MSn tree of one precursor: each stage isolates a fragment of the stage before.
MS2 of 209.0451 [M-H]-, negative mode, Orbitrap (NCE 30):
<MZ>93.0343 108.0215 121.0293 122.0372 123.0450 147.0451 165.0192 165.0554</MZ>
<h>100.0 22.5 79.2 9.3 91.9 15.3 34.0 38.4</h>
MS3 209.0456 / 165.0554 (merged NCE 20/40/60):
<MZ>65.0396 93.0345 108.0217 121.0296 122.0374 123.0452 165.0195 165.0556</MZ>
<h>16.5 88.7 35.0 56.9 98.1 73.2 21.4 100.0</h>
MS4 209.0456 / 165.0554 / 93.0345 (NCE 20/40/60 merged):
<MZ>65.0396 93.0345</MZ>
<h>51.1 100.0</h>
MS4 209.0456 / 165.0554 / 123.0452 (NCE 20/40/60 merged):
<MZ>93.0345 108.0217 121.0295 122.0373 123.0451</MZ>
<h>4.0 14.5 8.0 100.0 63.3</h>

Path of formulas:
C10H9O5-, minus CO2 gives C9H9O3-, minus C3H4O2 gives C6H5O-
C10H9O5-, minus CO2 gives C9H9O3-, minus C2H2O gives C7H7O2-
1. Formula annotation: C10H10O5
2. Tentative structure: CC1OC(=O)c2c(O)ccc(O)c2C1O
3. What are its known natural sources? Paraconiothyrium sporulosum
